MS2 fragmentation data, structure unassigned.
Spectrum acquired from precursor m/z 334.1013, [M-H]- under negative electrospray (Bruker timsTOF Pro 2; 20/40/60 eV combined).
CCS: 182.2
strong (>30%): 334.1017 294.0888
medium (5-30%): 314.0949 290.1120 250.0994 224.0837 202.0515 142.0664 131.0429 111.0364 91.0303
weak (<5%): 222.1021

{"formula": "C16H15F2N3O3", "groups": "carboxylic acid, amide, benzene ring, pyrazole", "smiles": "Cn1ncc(C(=O)Nc2ccc(C3CC3C(=O)O)cc2)c1C(F)F", "name": "rac-(1R,2R)-2-{4-[5-(difluoromethyl)-1-methyl-1H-pyrazole-4-amido]phenyl}cyclopropane-1-carboxylic acid"}
